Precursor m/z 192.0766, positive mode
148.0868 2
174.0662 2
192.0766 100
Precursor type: [M+H]+. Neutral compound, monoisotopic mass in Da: 191.0695. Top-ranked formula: C9H9N3O2. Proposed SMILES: Cc1cc(C)n2nc(C(=O)O)cc2n1. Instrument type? Orbitrap ID-X. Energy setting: NCE 15%.
